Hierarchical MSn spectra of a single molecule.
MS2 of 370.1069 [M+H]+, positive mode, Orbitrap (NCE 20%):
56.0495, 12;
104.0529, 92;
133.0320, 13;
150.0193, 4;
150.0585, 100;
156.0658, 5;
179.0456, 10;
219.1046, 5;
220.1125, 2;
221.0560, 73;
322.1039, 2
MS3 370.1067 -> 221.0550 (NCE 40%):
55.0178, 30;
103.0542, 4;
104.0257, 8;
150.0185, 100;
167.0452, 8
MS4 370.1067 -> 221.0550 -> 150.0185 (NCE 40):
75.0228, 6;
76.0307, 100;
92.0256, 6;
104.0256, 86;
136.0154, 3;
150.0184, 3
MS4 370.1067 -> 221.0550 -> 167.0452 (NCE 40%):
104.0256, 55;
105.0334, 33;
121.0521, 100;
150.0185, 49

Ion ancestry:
C15H20N3O6S+ -(C5H11NO2S)-> C10H9N2O4+ -(C3H5NO)-> C7H4NO3+
C15H20N3O6S+ -(C5H11NO2S)-> C10H9N2O4+ -(C3H2O)-> C7H7N2O3+
Which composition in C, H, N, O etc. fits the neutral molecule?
C15H19N3O6S
Give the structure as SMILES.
CSCCC(NC(=O)CCNC(=O)c1ccc([N+](=O)[O-])cc1)C(=O)O
